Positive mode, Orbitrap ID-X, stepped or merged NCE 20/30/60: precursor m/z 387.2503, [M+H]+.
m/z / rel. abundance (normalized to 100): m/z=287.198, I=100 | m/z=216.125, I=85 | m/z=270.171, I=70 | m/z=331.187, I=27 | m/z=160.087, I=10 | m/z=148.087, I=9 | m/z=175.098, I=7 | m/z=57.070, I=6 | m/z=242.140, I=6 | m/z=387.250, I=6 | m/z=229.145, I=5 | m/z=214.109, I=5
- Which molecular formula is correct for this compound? C20H30N6O2
- Predicted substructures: aniline nitrogen; carbamate; piperidine; pyrazole
- Report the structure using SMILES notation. Cc1nn(-c2nccnc2N2CCC(NC(=O)OC(C)(C)C)CC2)c(C)c1C
